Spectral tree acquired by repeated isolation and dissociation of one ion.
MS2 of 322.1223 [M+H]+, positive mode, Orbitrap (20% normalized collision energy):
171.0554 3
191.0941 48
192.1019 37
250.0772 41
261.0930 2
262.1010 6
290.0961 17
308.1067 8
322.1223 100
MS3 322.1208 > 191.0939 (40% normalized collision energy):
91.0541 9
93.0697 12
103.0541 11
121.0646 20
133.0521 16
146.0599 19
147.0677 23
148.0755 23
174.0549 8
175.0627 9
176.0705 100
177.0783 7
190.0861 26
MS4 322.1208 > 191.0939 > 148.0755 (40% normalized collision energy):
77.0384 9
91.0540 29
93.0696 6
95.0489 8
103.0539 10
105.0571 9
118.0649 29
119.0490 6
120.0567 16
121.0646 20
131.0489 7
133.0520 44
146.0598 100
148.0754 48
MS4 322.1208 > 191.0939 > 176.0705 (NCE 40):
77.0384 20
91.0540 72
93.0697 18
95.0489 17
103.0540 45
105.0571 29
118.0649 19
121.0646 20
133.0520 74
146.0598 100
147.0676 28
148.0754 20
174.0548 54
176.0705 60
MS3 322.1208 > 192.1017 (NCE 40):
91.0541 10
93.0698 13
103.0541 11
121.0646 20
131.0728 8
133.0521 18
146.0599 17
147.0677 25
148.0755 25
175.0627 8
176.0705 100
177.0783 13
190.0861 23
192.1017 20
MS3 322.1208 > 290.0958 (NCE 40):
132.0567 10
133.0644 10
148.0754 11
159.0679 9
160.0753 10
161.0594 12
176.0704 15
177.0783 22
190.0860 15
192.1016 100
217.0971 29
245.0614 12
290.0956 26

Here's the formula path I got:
C15H20N3O3S+ -(C4H7N2OS)-> C11H13NO2+ -(C2H3O)-> C9H10NO+
C15H20N3O3S+ -(C4H7N2OS)-> C11H13NO2+ -(CH3)-> C10H10NO2+
C15H20N3O3S+ -(C4H6N2OS)-> C11H14NO2+
C15H20N3O3S+ -(CH4O)-> C14H16N3O2S+
Formula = C15H19N3O3S
Smiles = COCc1nsc(N2CCc3cc(OC)c(OC)cc3C2)n1
